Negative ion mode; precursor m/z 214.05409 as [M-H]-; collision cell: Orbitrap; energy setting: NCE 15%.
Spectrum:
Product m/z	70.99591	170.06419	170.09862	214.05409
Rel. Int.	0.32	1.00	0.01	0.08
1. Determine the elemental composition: C9H13NO3S
2. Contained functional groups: carboxylic acid; methoxy; thiazole
3. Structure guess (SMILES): COC(C)(C)c1nc(C)c(C(=O)O)s1
